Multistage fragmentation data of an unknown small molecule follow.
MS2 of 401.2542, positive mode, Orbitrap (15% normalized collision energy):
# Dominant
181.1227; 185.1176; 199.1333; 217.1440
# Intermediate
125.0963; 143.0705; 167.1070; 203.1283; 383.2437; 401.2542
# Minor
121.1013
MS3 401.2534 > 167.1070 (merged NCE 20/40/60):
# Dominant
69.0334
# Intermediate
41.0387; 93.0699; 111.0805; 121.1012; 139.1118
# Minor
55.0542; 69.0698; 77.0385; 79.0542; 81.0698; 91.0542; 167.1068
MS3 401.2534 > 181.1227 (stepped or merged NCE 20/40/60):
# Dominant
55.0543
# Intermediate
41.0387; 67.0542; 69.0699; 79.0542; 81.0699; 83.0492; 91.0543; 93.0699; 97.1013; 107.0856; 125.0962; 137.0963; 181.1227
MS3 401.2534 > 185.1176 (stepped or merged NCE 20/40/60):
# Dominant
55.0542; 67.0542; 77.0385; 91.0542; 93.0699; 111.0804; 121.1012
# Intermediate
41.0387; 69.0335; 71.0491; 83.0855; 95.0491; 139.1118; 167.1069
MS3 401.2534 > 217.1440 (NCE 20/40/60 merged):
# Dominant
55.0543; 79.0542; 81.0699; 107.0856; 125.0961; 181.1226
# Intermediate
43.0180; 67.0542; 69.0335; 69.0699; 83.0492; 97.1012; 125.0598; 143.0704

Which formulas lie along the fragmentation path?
C21H37O7+ -(C11H22O5)-> C10H15O2+
C21H37O7+ -(C10H20O5)-> C11H17O2+
C21H37O7+ -(C11H20O4)-> C10H17O3+
C21H37O7+ -(C10H16O3)-> C11H21O4+
- Give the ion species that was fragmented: [M+H]+
- What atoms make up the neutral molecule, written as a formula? C21H36O7
- Compound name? Bonactin
- Compound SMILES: CCC(O)CC1CCC(C(C)C(=O)OC(C)CC2CCC(C(C)C(=O)O)O2)O1
- Usual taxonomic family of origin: Streptomycetaceae
